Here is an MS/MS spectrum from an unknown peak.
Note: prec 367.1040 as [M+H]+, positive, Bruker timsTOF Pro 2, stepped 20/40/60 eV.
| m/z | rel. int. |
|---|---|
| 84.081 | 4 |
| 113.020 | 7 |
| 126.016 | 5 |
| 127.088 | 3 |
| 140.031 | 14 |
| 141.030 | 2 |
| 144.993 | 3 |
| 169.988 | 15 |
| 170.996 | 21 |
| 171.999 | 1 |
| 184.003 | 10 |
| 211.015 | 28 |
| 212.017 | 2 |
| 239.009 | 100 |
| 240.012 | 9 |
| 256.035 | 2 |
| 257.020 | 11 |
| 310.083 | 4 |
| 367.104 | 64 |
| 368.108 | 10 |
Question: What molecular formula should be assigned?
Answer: C16H16F2N4O2S
Question: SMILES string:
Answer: n1c(C(=O)N(CC)C2CCNC2=O)csc1Nc1cc(F)cc(F)c1
